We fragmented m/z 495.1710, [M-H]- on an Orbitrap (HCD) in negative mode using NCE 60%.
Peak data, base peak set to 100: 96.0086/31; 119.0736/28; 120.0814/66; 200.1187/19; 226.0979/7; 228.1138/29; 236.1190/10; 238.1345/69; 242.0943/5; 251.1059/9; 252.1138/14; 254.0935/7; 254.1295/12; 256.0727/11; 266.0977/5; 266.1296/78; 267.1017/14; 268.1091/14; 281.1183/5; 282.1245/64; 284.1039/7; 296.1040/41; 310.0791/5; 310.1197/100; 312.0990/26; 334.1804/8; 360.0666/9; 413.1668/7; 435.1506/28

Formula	C25H28N4O5S
Smiles	c1cc(OC)c(S(=O)(=O)Nc2ccc(CC)cc2)cc1-c1c(CCC)nn2c1NC(=O)CCC2=O
